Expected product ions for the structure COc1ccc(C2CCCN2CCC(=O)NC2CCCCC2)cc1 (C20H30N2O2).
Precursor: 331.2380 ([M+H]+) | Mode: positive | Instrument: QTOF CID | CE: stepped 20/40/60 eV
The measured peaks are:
77.039 = 33
91.055 = 127
105.070 = 32
107.049 = 40
119.050 = 39
121.065 = 999
128.062 = 37
129.070 = 50
131.049 = 48
133.065 = 21
142.123 = 42
146.073 = 118
161.097 = 412
190.123 = 569
331.239 = 877
